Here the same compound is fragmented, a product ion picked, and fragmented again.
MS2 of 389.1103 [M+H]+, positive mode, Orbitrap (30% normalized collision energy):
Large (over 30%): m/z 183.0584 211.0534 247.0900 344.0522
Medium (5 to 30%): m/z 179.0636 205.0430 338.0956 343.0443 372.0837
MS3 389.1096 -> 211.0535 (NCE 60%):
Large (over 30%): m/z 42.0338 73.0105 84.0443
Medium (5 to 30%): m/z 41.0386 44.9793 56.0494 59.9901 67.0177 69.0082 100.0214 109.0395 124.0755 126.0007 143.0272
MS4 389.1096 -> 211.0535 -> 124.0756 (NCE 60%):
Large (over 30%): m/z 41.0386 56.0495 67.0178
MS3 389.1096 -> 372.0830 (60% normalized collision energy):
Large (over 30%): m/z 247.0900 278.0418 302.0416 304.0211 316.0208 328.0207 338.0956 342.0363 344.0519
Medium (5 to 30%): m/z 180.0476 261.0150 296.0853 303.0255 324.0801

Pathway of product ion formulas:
C18H21N4O2S2+ -(C9H10N2S)-> C9H11N2O2S+
C18H21N4O2S2+ -(H3N)-> C18H18N3O2S2+
formula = C18H20N4O2S2
smiles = CCC(Sc1nc(=O)cc(C)[nH]1)C(=O)Nc1sc2c(c1C#N)CCCC2
